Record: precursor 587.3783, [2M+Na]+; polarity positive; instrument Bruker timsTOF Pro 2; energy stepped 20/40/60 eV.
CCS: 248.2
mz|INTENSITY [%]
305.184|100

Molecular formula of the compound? C15H26N2O3. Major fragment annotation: 305.184 C15H26N2NaO3+.
